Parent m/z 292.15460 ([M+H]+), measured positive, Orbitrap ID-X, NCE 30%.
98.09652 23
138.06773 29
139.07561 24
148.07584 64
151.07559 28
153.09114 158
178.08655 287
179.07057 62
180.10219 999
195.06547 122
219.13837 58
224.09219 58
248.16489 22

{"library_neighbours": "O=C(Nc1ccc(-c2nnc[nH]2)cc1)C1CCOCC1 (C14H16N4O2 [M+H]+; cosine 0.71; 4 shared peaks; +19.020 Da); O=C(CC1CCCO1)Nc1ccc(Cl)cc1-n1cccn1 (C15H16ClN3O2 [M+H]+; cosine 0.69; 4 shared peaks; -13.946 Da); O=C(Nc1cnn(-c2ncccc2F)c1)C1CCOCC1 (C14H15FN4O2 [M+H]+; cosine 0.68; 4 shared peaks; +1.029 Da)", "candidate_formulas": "C16H21NO4 (+0.9 ppm), C9H21N7O2S (-1.4 ppm), C9H18F5N5 (-3.1 ppm), C11H22ClN5O2 (+3.8 ppm); 8 CHNOPSFCl formulas within 5 ppm", "formula": "C16H21NO4", "fragments": "180.10219 C10H14NO2+, 178.08655 C10H12NO2+, 153.09114 C9H13O2+", "groups": "carboxylic acid, methoxy, tertiary amine, benzene ring", "smiles": "c1(OC)cc(OC)cc(C(C(=O)O)N2CC=C(C)CC2)c1"}
